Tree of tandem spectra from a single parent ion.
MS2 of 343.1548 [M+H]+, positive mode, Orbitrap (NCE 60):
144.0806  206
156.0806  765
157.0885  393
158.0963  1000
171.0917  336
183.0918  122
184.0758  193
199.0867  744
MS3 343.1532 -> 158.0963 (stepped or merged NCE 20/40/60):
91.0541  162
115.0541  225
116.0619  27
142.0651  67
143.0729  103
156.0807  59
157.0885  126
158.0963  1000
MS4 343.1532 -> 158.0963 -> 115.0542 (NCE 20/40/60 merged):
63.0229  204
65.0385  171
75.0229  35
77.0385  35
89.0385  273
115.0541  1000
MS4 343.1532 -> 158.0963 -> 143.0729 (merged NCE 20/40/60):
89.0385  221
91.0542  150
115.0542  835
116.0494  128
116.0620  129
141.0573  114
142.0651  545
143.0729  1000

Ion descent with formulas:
C21H19N4O+ -(C10H7N3O)-> C11H12N+ -(C2H5N)-> C9H7+
C21H19N4O+ -(C10H7N3O)-> C11H12N+ -(CH3)-> C10H9N+
1. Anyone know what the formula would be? C21H18N4O
2. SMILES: Cc1ccc2nc(C)c(C(=O)NN=Cc3c[nH]c4ccccc34)cc2c1
